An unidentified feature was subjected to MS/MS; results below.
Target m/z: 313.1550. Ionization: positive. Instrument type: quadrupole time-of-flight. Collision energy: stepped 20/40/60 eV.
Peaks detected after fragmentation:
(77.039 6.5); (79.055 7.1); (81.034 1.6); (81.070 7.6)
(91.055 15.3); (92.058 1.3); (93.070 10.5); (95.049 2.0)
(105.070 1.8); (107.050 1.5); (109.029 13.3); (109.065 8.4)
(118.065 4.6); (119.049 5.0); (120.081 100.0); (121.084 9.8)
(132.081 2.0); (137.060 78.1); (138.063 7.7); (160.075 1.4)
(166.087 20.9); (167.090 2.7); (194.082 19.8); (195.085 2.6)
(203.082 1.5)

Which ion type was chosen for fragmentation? [M+H]+
Which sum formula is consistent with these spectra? C18H20N2O3
Output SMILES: c1coc(C(=O)NCC(=O)N2Cc3ccccc3C2)c1C(C)C
